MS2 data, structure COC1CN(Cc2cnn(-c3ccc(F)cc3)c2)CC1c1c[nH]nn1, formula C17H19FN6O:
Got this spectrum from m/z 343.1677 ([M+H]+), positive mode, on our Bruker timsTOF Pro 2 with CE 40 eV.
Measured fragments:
122.041|0.032
135.049|0.037
146.041|0.113
148.057|0.107
155.061|0.032
175.067|1.000
CCS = 185.5
